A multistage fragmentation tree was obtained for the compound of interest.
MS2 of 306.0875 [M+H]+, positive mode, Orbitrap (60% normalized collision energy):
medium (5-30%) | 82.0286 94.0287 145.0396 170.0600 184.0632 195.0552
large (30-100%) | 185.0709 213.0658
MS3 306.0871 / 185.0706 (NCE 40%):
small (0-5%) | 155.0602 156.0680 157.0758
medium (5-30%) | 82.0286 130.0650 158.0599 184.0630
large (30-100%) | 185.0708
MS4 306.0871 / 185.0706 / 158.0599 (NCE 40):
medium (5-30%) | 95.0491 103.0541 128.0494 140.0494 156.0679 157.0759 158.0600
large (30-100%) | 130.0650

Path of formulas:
C17H12N3O3+, minus C6H3NO2 gives C11H9N2O+, minus CHN gives C10H8NO+
Q: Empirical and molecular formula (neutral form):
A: C17H11N3O3
Q: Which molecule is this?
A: 2-(2-furyl)-3-[(2-furylmethylene)amino]-4(3H)-quinazolinone
Q: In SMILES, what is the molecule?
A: O=c1c2ccccc2nc(-c2ccco2)n1N=Cc1ccco1
